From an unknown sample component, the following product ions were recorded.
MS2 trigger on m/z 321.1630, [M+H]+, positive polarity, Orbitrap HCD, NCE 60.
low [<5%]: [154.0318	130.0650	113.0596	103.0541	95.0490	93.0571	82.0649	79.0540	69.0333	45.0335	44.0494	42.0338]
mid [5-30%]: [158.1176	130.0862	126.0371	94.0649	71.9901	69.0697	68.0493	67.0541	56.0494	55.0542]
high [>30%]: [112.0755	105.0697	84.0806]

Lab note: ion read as [M+H]+, so M = 321.1630 - 1.0073 = 320.1557 Da.
Tolerance 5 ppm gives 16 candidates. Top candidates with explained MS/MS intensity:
C17H24N2O2S -0.4 ppm, 100%
C14H22F2N2O4 +3.0 ppm, 89%
C14H25FN2O3S -4.0 ppm, 98%
C10H21FN8OS +4.4 ppm, 92%
C12H19F3N6O -4.7 ppm, 83%
Looks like C17H24N2O2S is the answer: fragments fit, -0.4 ppm, RDBE 7.
What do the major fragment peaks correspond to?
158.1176 C8H16NO2+, loss of C9H9NS
126.0371 C6H8NS+, loss of C11H17NO2
112.0755 C6H10NO+, loss of C11H15NOS
105.0697 C8H9+, loss of C9H16N2O2S
94.0649 C6H8N+, loss of C11H17NO2S
84.0806 C5H10N+, loss of C12H15NO2S; tetrahydropyridinium (piperidine type)
56.0494 C3H6N+, loss of C14H19NO2S
Fragmentation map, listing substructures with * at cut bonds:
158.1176 *N1CCC(C(=O)OCC)CC1
126.0371 *C(=S)N1CCC(*)CC1
112.0755 *C(=O)C1CCN(*)CC1
105.0697 *CCc1ccccc1
All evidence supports C17H24N2O2S with the connectivity CCOC(=O)C1CCN(C(=S)NCCc2ccccc2)CC1.
